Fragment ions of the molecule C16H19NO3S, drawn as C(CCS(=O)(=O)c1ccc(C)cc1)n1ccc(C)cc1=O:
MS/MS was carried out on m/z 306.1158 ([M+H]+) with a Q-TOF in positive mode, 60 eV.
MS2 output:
| m/z | rel. int. | ion |
|---|---|---|
| 91.0554 | 100 | C7H7+ |
| 94.0660 | 16 | C6H8N+ |
| 92.0540 | 13 |  |
| 139.0219 | 9 | C7H7OS+ |
| 122.0608 | 4 | C7H8NO+ |
| 150.0924 | 4 | C9H12NO+ |
| 111.0278 | 3 | C6H7S+ |
| 77.0401 | 3 | C6H5+ |
